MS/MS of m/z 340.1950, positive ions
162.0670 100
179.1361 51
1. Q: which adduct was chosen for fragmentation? [M+H]+
2. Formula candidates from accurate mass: C16H23F2N5O (+1.9 ppm), C15H28ClF2N3O (-3.5 ppm), C17H32Cl2FN (-5.5 ppm), C10H26ClN9O2 (-6.1 ppm), C13H27F2N5OS (-8.0 ppm); 26 CHNOPSFCl formulas within 10 ppm
3. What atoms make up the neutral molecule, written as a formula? C16H23F2N5O
4. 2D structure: CCC1CN(C(=O)Nc2cnc(C3CC3)nc2)CCN1CC(F)F
5. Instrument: Bruker timsTOF Pro 2
6. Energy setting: 20 eV
7. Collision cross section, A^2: 188.4
